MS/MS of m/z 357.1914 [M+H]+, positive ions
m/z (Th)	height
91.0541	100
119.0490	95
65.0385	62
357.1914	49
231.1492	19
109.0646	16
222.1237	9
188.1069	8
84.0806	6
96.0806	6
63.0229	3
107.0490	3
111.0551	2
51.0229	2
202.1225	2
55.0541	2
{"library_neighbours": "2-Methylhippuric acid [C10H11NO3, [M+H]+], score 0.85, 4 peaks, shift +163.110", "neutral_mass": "356.1848", "formula": "C19H24N4O3", "precursor_ion": "C19H25N4O3+", "smiles": "Cc1cc(NC(=O)CN2CCC(NC(=O)c3ccccc3C)CC2)no1", "instrument": "Orbitrap ID-X, MSn scans merged into one pseudo-MS2", "collision_energy": "NCE 20/30/40/60 merged"}
